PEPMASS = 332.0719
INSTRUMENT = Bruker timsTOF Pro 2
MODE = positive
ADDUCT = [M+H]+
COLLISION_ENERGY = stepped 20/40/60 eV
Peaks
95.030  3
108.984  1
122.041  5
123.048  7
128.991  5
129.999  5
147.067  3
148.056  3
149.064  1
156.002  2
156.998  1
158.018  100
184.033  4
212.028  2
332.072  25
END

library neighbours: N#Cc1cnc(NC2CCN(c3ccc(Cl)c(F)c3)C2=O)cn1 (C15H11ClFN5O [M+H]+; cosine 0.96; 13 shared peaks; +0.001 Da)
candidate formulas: C15H11ClFN5O (+3.0 ppm), C14H12F3NO5 (-6.4 ppm), C10H20Cl2N3O3P (+8.1 ppm); 80 CHNOPSFCl formulas within 10 ppm
formula: C15H11ClFN5O
fragments: 158.018 C7H6ClFN+; 129.999 C6H4ClF+; 128.991 C6H3ClF+; 123.048 C7H6FN+; 122.041 C7H5FN+
smiles: N#Cc1cnc(NC2CCN(c3ccc(F)c(Cl)c3)C2=O)cn1
